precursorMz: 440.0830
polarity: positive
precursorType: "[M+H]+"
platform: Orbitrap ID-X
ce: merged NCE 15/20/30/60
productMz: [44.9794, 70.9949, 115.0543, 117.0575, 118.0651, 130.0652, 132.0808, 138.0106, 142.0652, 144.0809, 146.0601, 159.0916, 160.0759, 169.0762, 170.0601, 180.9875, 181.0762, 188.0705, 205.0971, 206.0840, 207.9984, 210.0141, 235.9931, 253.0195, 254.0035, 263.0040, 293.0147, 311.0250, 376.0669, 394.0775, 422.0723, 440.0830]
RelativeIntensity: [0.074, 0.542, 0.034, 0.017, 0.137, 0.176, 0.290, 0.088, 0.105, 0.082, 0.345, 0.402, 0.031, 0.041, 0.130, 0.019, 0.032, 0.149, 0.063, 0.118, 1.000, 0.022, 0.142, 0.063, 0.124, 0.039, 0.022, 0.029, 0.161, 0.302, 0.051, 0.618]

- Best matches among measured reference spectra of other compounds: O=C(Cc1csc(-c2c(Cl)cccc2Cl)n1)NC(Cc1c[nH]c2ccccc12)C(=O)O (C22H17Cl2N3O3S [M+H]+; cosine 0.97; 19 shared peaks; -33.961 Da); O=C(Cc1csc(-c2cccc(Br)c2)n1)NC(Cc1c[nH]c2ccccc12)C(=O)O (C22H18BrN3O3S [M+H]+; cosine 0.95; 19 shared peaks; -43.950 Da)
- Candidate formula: C22H18ClN3O3S
- Assign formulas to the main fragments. 394.0775 C21H17ClN3OS+; 376.0669 C21H15ClN3S+; 235.9931 C11H7ClNOS+; 207.9984 C10H7ClNS+; 188.0705 C11H10NO2+; 159.0916 C10H11N2+; 132.0808 C9H10N+; 130.0652 C9H8N+
